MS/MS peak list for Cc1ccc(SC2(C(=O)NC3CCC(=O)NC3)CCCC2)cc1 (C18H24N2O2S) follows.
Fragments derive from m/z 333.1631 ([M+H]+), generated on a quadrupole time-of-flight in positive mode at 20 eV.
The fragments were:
strong, > 30 %: 191.090 [C12H15S+]. medium, 5–30 %: 115.087 [C5H11N2O+]; 210.137 [C11H18N2O2+]; 333.164 [C18H25N2O2S+]. weak, ≤ 5 %: 209.129 [C11H17N2O2+].
CCS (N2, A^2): 175.0
